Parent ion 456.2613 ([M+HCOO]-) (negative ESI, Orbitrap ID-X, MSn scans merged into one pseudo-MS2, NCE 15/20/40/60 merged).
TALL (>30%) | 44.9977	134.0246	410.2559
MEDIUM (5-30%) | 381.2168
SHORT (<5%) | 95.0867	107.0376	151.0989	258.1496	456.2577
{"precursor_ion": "C24H34N5O4-", "fragments": "410.2559 C23H32N5O2-; 134.0246 C7H4NO2-; 107.0376 C6H5NO-", "neutral_losses": "CH2O2 (formic acid from the adduct) to 410.2559", "formula": "C23H33N5O2", "rdbe": "10", "smiles": "CCCNc1cc(N2CCC(CCC(=O)Nc3ccc(OCC)cc3)CC2)ncn1"}
